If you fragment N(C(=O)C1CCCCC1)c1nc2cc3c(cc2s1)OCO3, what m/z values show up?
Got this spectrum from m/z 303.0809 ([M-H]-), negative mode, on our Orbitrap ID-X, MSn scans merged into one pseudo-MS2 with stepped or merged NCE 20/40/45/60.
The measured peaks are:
(110.0070,58) | (135.9862,58) | (138.0018,354) | (151.0869,65) | (162.9970,85) | (164.0047,71) | (165.0125,634) | (190.9917,150) | (193.0073,360) | (274.0779,156) | (275.0857,202) | (303.0798,999)
